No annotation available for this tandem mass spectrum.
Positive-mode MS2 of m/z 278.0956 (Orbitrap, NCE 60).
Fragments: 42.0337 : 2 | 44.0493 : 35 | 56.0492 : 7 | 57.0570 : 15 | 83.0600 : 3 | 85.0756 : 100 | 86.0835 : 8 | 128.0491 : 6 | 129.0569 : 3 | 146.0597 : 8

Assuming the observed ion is [M+H]+, M is 278.0956 - 1.0073 = 277.0883 Da.
Note: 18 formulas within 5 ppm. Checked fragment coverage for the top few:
C13H15N3O2S -0.6 ppm, 100%
C11H9F2N7 -1.5 ppm, 96%
C8H16ClN7S +2.5 ppm, 91%
C6H18ClFN5O2P +4.5 ppm, 97%
C10H16FN3O3S -4.8 ppm, 94%
Formula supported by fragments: C13H15N3O2S, -0.6 ppm, RDBE 8.
Peak-by-peak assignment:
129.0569 C9H7N+, loss of C4H9N2O2S
86.0835 C4H10N2+, loss of C9H6NO2S
85.0756 C4H9N2+, loss of C9H7NO2S
57.0570 C3H7N+, loss of C10H9N2O2S
56.0492 C3H6N+, loss of C10H10N2O2S
44.0493 C2H6N+, loss of C11H10N2O2S
Structural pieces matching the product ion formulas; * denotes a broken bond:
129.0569 *c1cccc2ncccc12
86.0835 *N1CCNCC1
85.0756 *N1CCNCC1
The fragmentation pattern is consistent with O=S(=O)(c1cccc2ncccc12)N1CCNCC1, formula C13H15N3O2S.
